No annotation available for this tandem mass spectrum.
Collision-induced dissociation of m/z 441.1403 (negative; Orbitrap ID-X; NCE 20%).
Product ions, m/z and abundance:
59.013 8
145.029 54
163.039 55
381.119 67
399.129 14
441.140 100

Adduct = [M-H]-
Formula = C20H26O11
Smiles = O=C(C=Cc1ccc(O)cc1)OCC(COC(C)=O)OC1OC(CO)C(O)C(O)C1O
Name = Regaloside B
Main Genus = Lilium
